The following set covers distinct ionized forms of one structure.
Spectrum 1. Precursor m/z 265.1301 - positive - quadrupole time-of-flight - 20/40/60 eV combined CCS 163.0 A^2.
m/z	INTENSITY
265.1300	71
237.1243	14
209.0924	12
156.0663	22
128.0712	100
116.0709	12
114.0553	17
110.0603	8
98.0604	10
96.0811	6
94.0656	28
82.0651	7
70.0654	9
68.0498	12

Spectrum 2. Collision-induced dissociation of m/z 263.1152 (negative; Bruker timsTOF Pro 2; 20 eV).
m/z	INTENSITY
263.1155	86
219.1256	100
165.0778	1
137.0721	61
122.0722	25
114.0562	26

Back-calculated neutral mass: 264.1228 from 265.1301 as [M+H]+; 264.1225 from 263.1152 as [M-H]-.
FORMULA	C12H16N4O3
FRAGMENTS	from the [M+H]+ precursor, 156.0663 C7H10NO3+, 128.0712 C6H10NO2+, 116.0709 C5H10NO2+, 114.0553 C5H8NO2+, 94.0656 C6H8N+
SMILES	O=C(O)C1CCN(C(=O)Cn2cc(C3CC3)nn2)C1
